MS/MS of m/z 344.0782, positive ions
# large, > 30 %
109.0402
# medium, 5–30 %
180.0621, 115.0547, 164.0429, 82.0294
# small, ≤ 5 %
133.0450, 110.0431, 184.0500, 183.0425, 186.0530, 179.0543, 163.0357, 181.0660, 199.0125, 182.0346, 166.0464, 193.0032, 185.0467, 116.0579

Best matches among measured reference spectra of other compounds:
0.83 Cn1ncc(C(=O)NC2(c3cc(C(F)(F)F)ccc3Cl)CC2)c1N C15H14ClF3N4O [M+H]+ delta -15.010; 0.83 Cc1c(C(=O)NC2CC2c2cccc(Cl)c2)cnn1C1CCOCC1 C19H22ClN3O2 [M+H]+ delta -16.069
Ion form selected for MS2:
[M+H]+
Formula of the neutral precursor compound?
C15H13ClF3N3O
Resolved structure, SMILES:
Cc1[nH]ncc1C(=O)NC1(c2cc(C(F)(F)F)ccc2Cl)CC1
Instrument:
Bruker timsTOF Pro 2
Energy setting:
60 eV
Collision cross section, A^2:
176.6
